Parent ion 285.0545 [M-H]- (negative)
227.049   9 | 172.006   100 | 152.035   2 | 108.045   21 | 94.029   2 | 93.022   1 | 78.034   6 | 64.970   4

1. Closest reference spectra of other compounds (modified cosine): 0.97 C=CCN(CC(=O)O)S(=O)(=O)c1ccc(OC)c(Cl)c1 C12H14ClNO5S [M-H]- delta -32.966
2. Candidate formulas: C11H14N2O5S (-2.0 ppm), C9H11ClF4N4 (+3.3 ppm), C19H10O3 (-4.3 ppm); 27 CHNOPSFCl formulas within 5 ppm
3. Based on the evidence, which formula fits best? C11H14N2O5S
4. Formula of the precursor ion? C11H13N2O5S-
5. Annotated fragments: 227.049 C9H11N2O3S-, 172.006 C6H6NO3S-, 108.045 C6H6NO-, 78.034 C5H4N-, 64.970 HO2S-
6. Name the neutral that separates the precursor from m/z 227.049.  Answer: C2H2O2
7. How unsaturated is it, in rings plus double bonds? 6
8. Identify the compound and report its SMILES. C=CCN(CC(=O)O)S(=O)(=O)c1cncc(OC)c1
9. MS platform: Orbitrap ID-X
10. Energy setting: 30% (normalized)
